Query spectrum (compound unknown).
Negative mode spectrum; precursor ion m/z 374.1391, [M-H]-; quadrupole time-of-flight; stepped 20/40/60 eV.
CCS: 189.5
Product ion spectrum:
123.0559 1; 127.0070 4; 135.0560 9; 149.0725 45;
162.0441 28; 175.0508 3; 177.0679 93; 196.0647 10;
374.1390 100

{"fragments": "196.0647 C9H11ClN3-, 149.0725 C8H9N2O-, 135.0560 C7H7N2O-", "formula": "C18H22ClN5O2", "smiles": "Cc1nc(C)c(CCC(=O)N2CCN(c3ccc(Cl)cn3)CC2)c(=O)[nH]1"}
